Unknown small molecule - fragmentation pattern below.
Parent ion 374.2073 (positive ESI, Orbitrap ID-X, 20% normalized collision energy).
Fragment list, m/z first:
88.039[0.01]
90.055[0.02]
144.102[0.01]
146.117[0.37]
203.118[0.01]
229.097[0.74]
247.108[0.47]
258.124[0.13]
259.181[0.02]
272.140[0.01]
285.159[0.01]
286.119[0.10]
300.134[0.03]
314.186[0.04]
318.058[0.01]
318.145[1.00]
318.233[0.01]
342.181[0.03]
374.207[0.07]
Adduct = [M+H]+
Formula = C20H27N3O4
Smiles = CCC(C)N(CC(=O)OC)C(=O)c1nn(-c2ccc(C(C)C)cc2)cc1O
